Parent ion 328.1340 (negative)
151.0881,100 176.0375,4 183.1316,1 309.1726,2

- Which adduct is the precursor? [M-H]-
- Monoisotopic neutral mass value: 329.1409
- Formulas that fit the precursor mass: C14H23N3O4S (+1.1 ppm), C12H25F2N3OS2 (+1.7 ppm), C17H19F4NO (+3.0 ppm); 48 CHNOPSFCl formulas within 10 ppm
- Which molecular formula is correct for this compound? C14H23N3O4S
- Best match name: N-[(1S,2S)-2-hydroxycyclohexyl]-1-(oxan-4-yl)-1H-pyrazole-4-sulfonamide
- Structure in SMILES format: O=S(=O)(NC1CCCCC1O)c1cnn(C2CCOCC2)c1
- Instrument: Bruker timsTOF Pro 2
- Collision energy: 40 eV
- Collision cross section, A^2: 185.1
